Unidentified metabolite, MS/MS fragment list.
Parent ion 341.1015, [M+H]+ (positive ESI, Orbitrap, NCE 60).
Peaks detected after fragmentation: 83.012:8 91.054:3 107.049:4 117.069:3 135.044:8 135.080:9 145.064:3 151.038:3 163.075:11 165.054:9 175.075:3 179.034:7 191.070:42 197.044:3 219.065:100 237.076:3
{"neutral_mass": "340.0947", "formula": "C19H16O6", "rdbe": "12", "smiles": "Cc1c(O)c(C)c2occ(Cc3ccc4c(c3)OCO4)c(=O)c2c1O", "name": "Methylophiopogonone A"}
